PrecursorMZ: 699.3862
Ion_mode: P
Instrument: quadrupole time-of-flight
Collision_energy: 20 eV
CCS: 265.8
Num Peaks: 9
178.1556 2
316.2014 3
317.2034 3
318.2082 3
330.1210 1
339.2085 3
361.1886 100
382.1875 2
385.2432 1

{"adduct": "[2M+Na]+", "formula": "C21H26N2O2", "fragments": "361.1886 C21H26N2NaO2+"}
